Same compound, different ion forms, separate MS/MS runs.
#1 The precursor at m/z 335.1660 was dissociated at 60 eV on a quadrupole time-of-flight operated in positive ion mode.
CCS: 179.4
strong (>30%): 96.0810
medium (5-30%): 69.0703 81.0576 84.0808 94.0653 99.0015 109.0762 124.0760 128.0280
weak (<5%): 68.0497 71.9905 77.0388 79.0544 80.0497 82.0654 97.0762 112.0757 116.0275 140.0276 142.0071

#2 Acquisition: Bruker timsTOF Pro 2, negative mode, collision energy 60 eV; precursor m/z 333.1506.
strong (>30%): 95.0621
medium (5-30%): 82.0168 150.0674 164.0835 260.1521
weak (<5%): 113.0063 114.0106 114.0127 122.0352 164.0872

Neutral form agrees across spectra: 334.1587 from 335.1660 as [M+H]+; 334.1579 from 333.1506 as [M-H]-.
Chemical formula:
C15H22N6OS
Major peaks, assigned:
from the [M-H]- precursor, 95.0621 C5H7N2-
Annotation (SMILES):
Cc1cc(C)n(CC2CCCN2CC(=O)Nc2nnc(C)s2)n1
